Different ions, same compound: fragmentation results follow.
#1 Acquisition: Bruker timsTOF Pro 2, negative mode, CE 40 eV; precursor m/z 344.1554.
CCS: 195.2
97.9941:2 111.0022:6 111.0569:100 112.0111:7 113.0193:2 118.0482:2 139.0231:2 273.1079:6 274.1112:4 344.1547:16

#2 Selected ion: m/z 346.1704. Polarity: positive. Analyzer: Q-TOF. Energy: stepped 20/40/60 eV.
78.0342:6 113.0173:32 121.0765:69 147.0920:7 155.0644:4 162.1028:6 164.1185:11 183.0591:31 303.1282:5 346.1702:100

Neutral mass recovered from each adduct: 345.1627 from 344.1554 as [M-H]-, 345.1631 from 346.1704 as [M+H]+.
Formula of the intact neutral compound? C17H23N5OS. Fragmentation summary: from the [M-H]- precursor, 112.0111 C4H4N2S-, 111.0022 C4H3N2S-. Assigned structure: CC(C)C(=O)Nc1nc(CN2CCN(c3ccccn3)CC2)cs1.
